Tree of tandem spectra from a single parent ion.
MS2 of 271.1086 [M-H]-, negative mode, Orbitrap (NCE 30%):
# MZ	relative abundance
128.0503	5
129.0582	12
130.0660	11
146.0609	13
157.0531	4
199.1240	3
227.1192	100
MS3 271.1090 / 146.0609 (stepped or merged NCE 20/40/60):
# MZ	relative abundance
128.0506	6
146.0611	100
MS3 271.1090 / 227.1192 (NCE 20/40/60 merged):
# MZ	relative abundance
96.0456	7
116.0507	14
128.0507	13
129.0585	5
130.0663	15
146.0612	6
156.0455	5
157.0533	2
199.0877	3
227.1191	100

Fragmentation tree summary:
C15H15N2O3-, minus C6H7NO2 gives C9H8NO-
C15H15N2O3-, minus CO2 gives C14H15N2O-
{"formula": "C15H16N2O3", "smiles": "O=C(O)c1cn(CC(=O)N2CCCC2)c2ccccc12"}
